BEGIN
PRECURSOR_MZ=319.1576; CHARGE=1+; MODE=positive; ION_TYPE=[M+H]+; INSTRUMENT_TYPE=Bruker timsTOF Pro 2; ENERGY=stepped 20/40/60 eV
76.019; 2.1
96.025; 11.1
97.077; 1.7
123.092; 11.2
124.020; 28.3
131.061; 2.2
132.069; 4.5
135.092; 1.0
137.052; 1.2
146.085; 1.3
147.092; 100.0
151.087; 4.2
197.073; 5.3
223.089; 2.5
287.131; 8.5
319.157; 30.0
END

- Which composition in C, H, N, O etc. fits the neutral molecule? C16H19FN4O2
- Which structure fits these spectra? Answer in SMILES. COC1CC(c2nc(C)c(C)[nH]2)N(C(=O)c2ccncc2F)C1
- Identify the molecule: 4-[(2S,4R)-2-(4,5-dimethyl-1H-imidazol-2-yl)-4-methoxypyrrolidine-1-carbonyl]-3-fluoropyridine
